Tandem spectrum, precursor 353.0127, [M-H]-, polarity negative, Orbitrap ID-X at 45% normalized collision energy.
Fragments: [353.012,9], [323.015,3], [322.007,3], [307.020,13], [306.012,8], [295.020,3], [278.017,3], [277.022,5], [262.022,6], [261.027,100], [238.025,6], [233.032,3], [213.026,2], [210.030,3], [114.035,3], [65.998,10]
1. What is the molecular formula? C13H5F3N4O5
2. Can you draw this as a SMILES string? N#Cc1c(C(F)(F)F)c([N+](=O)[O-])c(-c2cccc([N+](=O)[O-])c2)[nH]c1=O
3. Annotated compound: SynuClean-D
